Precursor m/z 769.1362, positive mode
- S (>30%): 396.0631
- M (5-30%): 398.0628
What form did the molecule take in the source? [2M+Na]+. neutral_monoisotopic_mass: 373.0732. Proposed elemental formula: C17H15N3O5S. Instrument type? Bruker timsTOF Pro 2. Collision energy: 20 eV. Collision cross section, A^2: 265.5.
